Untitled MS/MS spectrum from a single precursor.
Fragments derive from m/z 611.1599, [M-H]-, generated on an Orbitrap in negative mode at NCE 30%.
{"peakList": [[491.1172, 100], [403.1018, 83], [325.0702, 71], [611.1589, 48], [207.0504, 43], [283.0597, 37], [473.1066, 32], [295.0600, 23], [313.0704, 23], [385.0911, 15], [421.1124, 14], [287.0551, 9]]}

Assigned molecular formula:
C27H32O16
Best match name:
Hydroxysafflor Yellow A
Candidate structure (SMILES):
O=C1C(=C(O)C=Cc2ccc(O)cc2)C(O)=C(C2OC(CO)C(O)C(O)C2O)C(=O)C1(O)C1OC(CO)C(O)C(O)C1O
